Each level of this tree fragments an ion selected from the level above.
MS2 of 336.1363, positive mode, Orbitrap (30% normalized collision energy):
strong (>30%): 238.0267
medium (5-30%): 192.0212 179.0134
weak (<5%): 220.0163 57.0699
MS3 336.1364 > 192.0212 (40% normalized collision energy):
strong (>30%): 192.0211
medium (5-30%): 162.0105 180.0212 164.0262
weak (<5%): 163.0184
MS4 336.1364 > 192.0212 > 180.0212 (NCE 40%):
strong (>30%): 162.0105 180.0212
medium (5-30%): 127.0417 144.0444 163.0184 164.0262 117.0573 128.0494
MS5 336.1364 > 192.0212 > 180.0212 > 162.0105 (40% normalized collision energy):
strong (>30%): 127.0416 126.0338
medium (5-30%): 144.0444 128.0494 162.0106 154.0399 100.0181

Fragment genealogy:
C18H23ClNO3+ -(C8H16O2)-> C10H7ClNO+ -(C)-> C9H7ClNO+ -(H2O)-> C9H5ClN+
Adduct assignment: [M+H]+
Molecular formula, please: C18H22ClNO3
What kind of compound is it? Phenoxyacetic acid derivatives
Compound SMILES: CCCCCC(C)OC(=O)COc1ccc(Cl)c2cccnc12
State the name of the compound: Cloquintocet-mexyl
